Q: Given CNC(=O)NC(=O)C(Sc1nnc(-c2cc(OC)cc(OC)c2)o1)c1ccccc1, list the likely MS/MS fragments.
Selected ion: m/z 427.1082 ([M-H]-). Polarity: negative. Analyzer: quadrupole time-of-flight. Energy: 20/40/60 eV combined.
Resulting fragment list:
[[180.067, 0.071]|[187.052, 0.589] = C10H7N2O2-|[190.038, 0.068] = C9H6N2O3-|[205.062, 0.478] = C10H9N2O3-|[220.073, 0.145]|[221.041, 0.203]|[237.034, 0.165] = C10H9N2O3S-|[370.088, 1.000] = C18H16N3O4S-]
Collision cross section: 202.7
